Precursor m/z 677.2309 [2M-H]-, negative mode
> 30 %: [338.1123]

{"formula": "C16H16F3N3O2", "fragments": "338.1123 C16H15F3N3O2-", "instrument": "Bruker timsTOF Pro 2", "collision_energy": "20 eV", "ccs": "250.7"}
